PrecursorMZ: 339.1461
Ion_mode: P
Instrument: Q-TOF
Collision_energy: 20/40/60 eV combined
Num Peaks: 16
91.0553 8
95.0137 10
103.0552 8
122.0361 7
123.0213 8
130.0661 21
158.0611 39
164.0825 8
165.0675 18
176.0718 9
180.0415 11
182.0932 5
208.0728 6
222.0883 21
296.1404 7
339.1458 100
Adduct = [M+H]+
Formula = C18H18N4O3
Groups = amide; benzene ring
Smiles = c1c(-c2ccc(C)cc2)noc1NC(=O)c1ccc(=O)n(CCC)n1
